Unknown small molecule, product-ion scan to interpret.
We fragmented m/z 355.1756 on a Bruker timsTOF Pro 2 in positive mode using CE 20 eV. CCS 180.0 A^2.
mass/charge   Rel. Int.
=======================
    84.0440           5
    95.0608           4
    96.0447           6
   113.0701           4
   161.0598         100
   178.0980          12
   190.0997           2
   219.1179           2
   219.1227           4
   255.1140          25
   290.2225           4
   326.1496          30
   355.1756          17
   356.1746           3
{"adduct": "[M+H]+", "formula": "C19H22N4O3", "smiles": "COc1ccc2oc(CNC3CCC(=O)NC3c3cnn(C)c3)cc2c1"}
